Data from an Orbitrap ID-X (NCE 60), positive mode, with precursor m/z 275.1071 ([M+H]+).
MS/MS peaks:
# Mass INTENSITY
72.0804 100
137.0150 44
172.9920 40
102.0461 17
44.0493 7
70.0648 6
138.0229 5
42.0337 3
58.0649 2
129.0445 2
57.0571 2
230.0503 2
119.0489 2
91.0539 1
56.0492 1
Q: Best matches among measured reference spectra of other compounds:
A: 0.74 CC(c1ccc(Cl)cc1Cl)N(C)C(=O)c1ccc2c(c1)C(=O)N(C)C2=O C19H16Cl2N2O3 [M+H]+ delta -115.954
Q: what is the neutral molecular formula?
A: C13H20Cl2N2
Q: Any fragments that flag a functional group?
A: 58.0649 = dimethyliminium
Q: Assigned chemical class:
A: Benzenoids > Benzene and substituted derivatives > Phenethylamines
Q: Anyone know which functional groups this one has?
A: tertiary amine; benzene ring; aryl chloride
Q: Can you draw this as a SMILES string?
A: CN(C)CCN(C)CCc1ccc(Cl)c(Cl)c1
